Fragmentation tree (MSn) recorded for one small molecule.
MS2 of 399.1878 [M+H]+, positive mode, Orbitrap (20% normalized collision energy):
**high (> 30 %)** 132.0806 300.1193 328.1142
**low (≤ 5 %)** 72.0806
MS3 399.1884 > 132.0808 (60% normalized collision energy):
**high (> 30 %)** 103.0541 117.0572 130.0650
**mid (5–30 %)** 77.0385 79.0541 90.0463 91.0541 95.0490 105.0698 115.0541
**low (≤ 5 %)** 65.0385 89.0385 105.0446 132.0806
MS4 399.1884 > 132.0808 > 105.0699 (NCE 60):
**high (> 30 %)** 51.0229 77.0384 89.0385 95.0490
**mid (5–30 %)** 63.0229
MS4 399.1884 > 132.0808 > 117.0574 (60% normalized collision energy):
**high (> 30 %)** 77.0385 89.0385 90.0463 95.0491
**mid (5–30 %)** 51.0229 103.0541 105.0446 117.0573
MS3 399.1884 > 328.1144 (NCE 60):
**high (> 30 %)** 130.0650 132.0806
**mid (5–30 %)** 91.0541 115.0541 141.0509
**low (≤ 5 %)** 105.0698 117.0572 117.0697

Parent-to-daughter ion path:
C23H25F2N2O2+ -(C14H15F2NO2)-> C9H10N+ -(CHN)-> C8H9+
C23H25F2N2O2+ -(C14H15F2NO2)-> C9H10N+ -(CH3)-> C8H7N+
C23H25F2N2O2+ -(C4H9N)-> C19H16F2NO2+
formula: C23H24F2N2O2
smiles: O=C(C1Cc2ccccc2CN1C(=O)Cc1ccc(C(F)F)cc1)N1CCCC1
